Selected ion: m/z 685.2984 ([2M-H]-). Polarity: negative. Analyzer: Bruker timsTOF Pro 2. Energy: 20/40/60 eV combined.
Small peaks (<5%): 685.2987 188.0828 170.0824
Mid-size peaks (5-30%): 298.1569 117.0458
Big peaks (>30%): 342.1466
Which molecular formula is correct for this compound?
C18H21N3O4
Annotated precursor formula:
C36H41N6O8-
Note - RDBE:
10
Assigned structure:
CC(C(=O)N1CC2COCCC2(C(=O)O)C1)n1cnc2ccccc21
